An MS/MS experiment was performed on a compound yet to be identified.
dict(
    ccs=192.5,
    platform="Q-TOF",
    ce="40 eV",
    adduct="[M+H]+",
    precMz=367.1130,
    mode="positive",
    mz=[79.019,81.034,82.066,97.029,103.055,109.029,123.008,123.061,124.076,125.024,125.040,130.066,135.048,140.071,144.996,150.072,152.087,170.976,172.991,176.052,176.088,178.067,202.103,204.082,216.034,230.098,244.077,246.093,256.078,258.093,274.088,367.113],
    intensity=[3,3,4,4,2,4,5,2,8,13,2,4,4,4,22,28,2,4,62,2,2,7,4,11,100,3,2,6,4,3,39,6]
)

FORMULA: C17H19FN2O4S
SMILES: Cc1oc(C(=O)Nc2ccc(C3CC3)c(F)c2)cc1S(=O)(=O)N(C)C
